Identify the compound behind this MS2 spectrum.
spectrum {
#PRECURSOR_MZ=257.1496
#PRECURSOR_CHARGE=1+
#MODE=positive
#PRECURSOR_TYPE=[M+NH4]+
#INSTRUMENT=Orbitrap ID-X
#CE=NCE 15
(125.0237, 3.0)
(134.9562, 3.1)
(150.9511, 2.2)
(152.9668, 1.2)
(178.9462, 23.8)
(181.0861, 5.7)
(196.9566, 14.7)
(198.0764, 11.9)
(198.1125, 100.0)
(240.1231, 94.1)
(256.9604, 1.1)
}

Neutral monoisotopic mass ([M+NH4]+): 257.1496 - 18.0338 = 239.1158 Da
Mass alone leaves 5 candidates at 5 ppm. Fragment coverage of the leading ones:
C12H17NO4 +0.1 ppm, 83%
C10H19F2NOS +1.0 ppm, 82%
C7H18ClN5O2 +3.6 ppm, 40%
C6H18N5O3P +4.4 ppm, 41%
C9H18FNO5 -4.7 ppm, 0%
Parsimony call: C12H17NO4 (+0.1 ppm, RDBE 5) beats C10H19F2NOS, which covers the fragments equally but needs more heteroatom kinds.
Product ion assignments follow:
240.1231 C12H18NO4+, loss of ammonia from the adduct (H3N)
198.1125 C10H16NO3+, loss of C2H5NO
198.0764 C9H12NO4+, loss of C3H9N
181.0861 C10H13O3+, loss of C2H8N2O
Likely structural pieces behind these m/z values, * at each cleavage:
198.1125 *NC(c1cc(OC)cc(=O)o1)C(C)C
198.0764 *C(NC(C)=O)c1cc(OC)cc(=O)o1
181.0861 *C(c1cc(OC)cc(=O)o1)C(C)C
Molecule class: Pyrans / Pyranones and derivatives
Compound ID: Campyrone C; molecular formula C12H17NO4; SMILES C(NC(C)=O)(c1cc(OC)cc(=O)o1)C(C)C
Exact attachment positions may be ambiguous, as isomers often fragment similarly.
